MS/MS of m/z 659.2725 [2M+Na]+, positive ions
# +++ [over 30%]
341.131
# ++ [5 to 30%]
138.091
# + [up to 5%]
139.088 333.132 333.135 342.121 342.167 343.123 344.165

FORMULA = C17H22N2O2S
RDBE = 8
SMILES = C1CC1C(O)CN(C)C(=O)NCCc1csc2ccccc12
NAME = 1-[2-(1-benzothiophen-3-yl)ethyl]-3-(2-cyclopropyl-2-hydroxyethyl)-3-methylurea
INSTRUMENT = Bruker timsTOF Pro 2
COLLISION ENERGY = 40 eV
CCS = 243.3
